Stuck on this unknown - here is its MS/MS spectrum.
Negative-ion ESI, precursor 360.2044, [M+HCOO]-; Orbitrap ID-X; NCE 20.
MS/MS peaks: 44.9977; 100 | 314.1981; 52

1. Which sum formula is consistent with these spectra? C17H25N5O
2. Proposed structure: Cc1n[nH]c(C)c1CC(=O)NC1CCCc2cnn(C(C)C)c21
